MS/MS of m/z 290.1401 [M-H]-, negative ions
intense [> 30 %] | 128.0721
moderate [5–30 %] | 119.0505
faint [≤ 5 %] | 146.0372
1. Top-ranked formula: C16H21NO4
2. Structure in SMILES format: N1(C(=O)CCc2ccc(OC)cc2)CCCCC1C(=O)O
3. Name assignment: (2R)-1-[3-(4-methoxyphenyl)propanoyl]piperidine-2-carboxylic acid
4. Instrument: Bruker timsTOF Pro 2
5. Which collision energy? 40 eV
6. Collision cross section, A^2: 176.2
